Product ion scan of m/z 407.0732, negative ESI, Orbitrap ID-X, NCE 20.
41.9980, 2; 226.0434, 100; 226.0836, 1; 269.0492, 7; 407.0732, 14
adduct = [M-H]-
formula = C21H17ClN4OS
precursor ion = C21H16ClN4OS-
groups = amide; benzene ring; pyridine; thiophene; aryl chloride
smiles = Nc1c(C(=O)NCCc2ccc(Cl)cc2)sc2nc(-c3ccncc3)ccc12
